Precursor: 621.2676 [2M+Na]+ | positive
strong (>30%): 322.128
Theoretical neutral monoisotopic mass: 299.1382. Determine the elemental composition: C15H17N5O2. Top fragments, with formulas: 322.128 C15H17N5NaO2+. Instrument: Bruker timsTOF Pro 2. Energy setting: 40 eV. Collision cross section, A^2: 239.1.
